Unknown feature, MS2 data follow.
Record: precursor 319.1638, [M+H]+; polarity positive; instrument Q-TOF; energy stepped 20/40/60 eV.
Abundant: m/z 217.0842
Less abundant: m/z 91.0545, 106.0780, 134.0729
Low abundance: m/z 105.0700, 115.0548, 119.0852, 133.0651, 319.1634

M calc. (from [M+H]+): 319.1638 - 1.0073 = 318.1565 Da
Mass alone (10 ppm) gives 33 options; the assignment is C15H21F3N2O2, error +3.2 ppm, RDBE 5.
Formulas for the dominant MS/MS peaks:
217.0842 C11H12F3O+, loss of C4H10N2O
134.0729 C9H10O+, loss of C6H12F3N2O
106.0780 C8H10+, loss of C7H12F3N2O2
105.0700 C8H9+, loss of C7H13F3N2O2
91.0545 C7H7+, loss of C8H15F3N2O2; benzyl/tropylium
Putative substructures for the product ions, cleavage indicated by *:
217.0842 *Cc1cc(C)c(OCC(F)(F)F)c(C)c1
106.0780 *c1cc(C)c(*)c(C)c1
105.0700 *c1cc(C)c(*)c(C)c1
Everything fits 2-({[3,5-dimethyl-4-(2,2,2-trifluoroethoxy)phenyl]methyl}(methyl)amino)propanamide, C15H21F3N2O2, SMILES FC(F)(F)COc1c(C)cc(CN(C)C(C)C(N)=O)cc1C.
